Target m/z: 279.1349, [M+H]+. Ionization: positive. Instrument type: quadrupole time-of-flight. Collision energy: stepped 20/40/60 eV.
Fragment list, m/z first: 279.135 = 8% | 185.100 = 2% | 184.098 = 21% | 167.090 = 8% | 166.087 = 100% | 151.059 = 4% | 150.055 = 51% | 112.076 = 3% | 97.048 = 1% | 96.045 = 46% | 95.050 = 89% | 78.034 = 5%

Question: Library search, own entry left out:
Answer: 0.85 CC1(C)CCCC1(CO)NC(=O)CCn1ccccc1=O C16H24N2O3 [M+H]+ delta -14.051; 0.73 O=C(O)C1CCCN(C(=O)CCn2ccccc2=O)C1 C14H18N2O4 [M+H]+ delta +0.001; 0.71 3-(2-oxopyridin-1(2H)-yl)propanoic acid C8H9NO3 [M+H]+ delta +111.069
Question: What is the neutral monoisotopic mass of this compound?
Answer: 278.1267
Question: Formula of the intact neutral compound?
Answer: C14H18N2O4
Question: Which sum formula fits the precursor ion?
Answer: C14H19N2O4+
Question: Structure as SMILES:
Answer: O=C(CCn1ccccc1=O)NC1CCCC1C(=O)O
